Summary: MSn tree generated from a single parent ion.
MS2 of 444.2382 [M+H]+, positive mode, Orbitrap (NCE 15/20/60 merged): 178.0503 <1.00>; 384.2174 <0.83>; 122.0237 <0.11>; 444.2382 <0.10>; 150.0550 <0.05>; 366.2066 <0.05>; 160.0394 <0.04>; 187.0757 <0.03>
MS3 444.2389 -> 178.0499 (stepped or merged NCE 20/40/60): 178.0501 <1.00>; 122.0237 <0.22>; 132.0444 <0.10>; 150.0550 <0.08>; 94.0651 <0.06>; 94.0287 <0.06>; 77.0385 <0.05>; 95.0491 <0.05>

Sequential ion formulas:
C25H34NO6+ -(C16H26O3)-> C9H8NO3+
{"formula": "C25H33NO6", "class": "Isoindoles and derivatives / Isoindoles", "smiles": "CC(=O)OC1CC2(C)C(CCC(C)C23Cc2c(O)cc4c(c2O3)CNC4=O)C(C)(C)C1O", "name": "Stachyin A"}
